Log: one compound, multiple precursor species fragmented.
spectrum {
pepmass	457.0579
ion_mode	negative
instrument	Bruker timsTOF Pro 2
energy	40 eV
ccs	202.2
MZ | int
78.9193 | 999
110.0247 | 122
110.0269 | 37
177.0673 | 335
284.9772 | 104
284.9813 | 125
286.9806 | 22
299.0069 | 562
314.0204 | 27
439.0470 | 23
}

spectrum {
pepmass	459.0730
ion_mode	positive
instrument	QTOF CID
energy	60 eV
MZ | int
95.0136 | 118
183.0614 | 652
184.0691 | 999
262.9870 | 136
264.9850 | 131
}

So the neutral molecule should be 458.0652 from 457.0579 as [M-H]-, 458.0657 from 459.0730 as [M+H]+.
1. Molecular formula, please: C22H20BrFN2O3
2. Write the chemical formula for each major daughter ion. from the [M-H]- precursor, 299.0069 C16H12BrO-; 177.0673 C9H9N2O2-; 110.0247 C5H4NO2-; 78.9193 Br-
3. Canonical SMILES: O=C(CCCNC(=O)c1ccco1)NC(c1ccccc1)c1ccc(Br)cc1F
